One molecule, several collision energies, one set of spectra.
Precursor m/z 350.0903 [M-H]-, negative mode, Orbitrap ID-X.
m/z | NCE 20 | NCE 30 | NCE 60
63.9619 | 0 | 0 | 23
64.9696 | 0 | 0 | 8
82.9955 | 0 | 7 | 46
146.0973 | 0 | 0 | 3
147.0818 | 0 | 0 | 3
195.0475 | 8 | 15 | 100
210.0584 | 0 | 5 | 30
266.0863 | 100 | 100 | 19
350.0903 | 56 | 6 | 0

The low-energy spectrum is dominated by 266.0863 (C13H16NO3S-), the high-energy spectrum by 195.0475 (C10H11O2S-).
1. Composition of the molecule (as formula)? C17H21NO3S2
2. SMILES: CC(O)(CNS(=O)(=O)c1ccc2c(c1)CCCC2)c1cccs1
